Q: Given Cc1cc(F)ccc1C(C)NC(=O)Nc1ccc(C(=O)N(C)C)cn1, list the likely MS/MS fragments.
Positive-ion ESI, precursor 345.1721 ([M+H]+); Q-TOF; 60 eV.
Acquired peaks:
72.0453 (6) (C3H6NO+)
78.0345 (4)
91.0547 (55) (C7H7+)
93.0454 (5)
106.0291 (7) (C6H4NO+)
109.0453 (17) (C7H6F+)
111.0611 (3) (C7H8F+)
115.0547 (100) (C9H7+)
117.0703 (42) (C9H9+)
121.0405 (19)
122.0537 (8) (C8H7F+)
123.0559 (11)
135.0610 (16) (C9H8F+)
137.0766 (41) (C9H10F+)
147.0196 (10) (C7H3N2O2+)
149.0353 (10) (C7H5N2O2+)
